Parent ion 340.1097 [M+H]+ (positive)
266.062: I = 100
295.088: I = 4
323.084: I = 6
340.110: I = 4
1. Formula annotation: C18H14FN3O3
2. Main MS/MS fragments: 323.084 C18H12FN2O3+; 295.088 C17H12FN2O2+; 266.062 C16H9FNO2+
3. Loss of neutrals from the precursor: H3N (ammonia) to 323.084; CH3NO (formamide (or NH3 + CO)) to 295.088
4. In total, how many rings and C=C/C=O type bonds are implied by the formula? 13
5. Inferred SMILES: c1cccc(-c2ncc(-c3ccccc3F)o2)c1C(=O)NCC(N)=O
6. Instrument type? Bruker timsTOF Pro 2
7. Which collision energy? 20 eV
8. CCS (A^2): 251.8
